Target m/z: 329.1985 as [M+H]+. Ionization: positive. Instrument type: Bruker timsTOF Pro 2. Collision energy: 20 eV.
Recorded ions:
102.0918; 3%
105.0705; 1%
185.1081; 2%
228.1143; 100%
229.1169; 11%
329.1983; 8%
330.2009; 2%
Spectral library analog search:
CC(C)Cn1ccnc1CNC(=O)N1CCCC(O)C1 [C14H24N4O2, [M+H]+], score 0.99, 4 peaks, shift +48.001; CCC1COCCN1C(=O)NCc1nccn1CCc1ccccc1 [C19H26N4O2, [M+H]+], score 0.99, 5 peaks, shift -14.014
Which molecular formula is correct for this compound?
C18H24N4O2
Identify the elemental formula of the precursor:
C18H25N4O2+
Formula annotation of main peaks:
228.1143 C13H14N3O+
What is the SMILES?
O=C(NCc1nccn1CCc1ccccc1)N1CCCC(O)C1
